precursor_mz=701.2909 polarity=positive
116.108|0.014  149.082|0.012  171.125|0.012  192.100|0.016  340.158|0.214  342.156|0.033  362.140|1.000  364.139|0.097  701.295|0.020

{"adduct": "[2M+Na]+", "formula": "C17H25NO4S", "fragments": "362.140 C17H25NNaO4S+", "smiles": "Cc1ccc(S(=O)(=O)C(C)C(=O)N2CC(C)OC(C)C2)c(C)c1", "instrument": "Bruker timsTOF Pro 2", "collision_energy": "20/40/60 eV combined", "ccs": "270.6"}
